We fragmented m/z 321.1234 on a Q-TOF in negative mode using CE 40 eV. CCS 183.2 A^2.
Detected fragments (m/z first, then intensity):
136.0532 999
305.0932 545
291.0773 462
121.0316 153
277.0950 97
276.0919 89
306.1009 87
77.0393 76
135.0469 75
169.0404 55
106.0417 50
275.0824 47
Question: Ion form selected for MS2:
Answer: [M-H]-
Question: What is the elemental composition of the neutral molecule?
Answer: C19H18N2O3
Question: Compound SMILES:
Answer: Cc1c(OC)cc(C(=O)Nc2cncc3ccccc23)cc1OC
Question: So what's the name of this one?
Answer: N-(isoquinolin-4-yl)-3,5-dimethoxy-4-methylbenzamide
